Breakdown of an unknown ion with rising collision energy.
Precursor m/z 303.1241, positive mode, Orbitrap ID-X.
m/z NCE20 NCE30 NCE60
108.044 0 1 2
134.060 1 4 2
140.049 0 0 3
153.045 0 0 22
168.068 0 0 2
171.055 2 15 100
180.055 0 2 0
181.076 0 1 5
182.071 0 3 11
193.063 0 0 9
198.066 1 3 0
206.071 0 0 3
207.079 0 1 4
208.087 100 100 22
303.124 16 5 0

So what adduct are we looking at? [M+H]+. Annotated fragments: 208.087 C13H10N3+, 182.071 C11H8N3+, 153.045 C10H5N2+. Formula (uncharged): C18H14N4O. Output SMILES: N#Cc1cc(N2CC(Oc3ccncc3)C2)nc2ccccc12. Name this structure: 2-[3-(pyridin-4-yloxy)azetidin-1-yl]quinoline-4-carbonitrile.
